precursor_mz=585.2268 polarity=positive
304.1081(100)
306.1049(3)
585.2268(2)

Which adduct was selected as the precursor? [2M+Na]+. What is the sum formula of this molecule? C15H20ClNO2. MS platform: Bruker timsTOF Pro 2. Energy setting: 20 eV. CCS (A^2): 242.3.
